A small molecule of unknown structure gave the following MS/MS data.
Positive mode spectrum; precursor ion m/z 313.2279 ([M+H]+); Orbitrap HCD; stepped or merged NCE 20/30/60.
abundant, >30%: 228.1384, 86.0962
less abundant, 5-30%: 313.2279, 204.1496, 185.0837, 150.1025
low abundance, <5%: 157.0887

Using [M+H]+, the arithmetic 313.2279 - 1.0073 gives 312.2206 Da for M.
5 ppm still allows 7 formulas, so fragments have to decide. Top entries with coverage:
C12H30ClFN6 +0.6 ppm, 79%
C20H28N2O +1.5 ppm, 93%
C10H26F2N8O +2.8 ppm, 83%
The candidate C20H28N2O wins on explained fragment intensity; error +1.5 ppm, RDBE 8.
Proposed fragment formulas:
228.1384 C15H18NO+, loss of piperidine (C5H11N)
185.0837 C12H11NO+, loss of C8H18N
86.0962 C5H12N+, loss of C15H17NO
Confirmed: CCCCc1ccc2[nH]c(C)c(CN3CCCCC3)c(=O)c2c1 (C20H28N2O).
